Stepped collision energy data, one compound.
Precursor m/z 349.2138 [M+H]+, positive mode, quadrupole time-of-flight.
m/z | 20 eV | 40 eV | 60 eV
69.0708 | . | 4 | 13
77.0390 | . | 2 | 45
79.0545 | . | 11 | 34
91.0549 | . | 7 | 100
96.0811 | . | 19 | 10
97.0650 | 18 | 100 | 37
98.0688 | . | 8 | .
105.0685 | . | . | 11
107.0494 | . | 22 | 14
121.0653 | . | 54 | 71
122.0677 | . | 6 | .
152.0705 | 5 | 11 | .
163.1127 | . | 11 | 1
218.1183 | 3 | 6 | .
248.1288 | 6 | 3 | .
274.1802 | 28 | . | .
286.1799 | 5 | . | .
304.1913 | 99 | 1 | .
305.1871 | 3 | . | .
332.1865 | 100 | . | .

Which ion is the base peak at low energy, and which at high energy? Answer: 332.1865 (C19H26NO4+) and 91.0549 (C7H7+), respectively.
Neutral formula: C19H28N2O4. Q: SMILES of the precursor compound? CCC(C)c1ccccc1OCC(=O)NCC1(C(N)=O)CCOCC1.
